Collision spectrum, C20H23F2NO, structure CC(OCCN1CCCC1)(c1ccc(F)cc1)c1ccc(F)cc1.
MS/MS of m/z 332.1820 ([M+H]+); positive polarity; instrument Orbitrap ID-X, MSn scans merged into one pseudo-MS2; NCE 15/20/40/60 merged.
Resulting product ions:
Strong [30-100%]: [121.045 [C8H6F+],217.082 [C14H11F2+]]
Medium [5-30%]: [56.049 [C3H6N+],75.023 [C6H3+],91.054,98.096 [C6H12N+],116.107 [C6H14NO+],119.049 [C8H7O+],177.070 [C14H9+],196.068 [C14H9F+],197.076 [C14H10F+]]
